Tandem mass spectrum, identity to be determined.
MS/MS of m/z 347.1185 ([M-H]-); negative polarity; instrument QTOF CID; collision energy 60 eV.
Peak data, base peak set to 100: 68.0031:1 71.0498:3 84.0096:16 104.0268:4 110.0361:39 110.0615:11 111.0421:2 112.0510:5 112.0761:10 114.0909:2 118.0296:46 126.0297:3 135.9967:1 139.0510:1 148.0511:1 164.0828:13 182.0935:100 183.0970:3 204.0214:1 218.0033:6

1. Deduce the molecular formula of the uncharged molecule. C16H20N4O3S
2. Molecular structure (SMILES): COc1ccc(-c2nnc(NC(=O)N3CC(O)C(C)(C)C3)s2)cc1
